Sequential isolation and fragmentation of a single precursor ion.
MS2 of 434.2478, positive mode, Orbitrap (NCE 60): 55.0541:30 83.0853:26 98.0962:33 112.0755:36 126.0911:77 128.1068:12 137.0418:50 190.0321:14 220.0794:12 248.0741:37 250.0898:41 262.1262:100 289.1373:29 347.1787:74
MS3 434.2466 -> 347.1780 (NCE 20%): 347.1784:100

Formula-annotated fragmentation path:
C23H36N3O3S+ -(C4H9NO)-> C19H27N2O2S+
Q: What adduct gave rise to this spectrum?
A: [M+H]+
Q: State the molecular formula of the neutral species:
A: C23H35N3O3S
Q: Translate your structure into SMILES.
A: O=C(NCCCN1CCOCC1)C1CCc2sc(C(=O)N3CCCCCC3)cc2C1
Q: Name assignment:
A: 2-(AZEPANE-1-CARBONYL)-N-[3-(MORPHOLIN-4-YL)PROPYL]-4,5,6,7-TETRAHYDRO-1-BENZOTHIOPHENE-5-CARBOXAMIDE
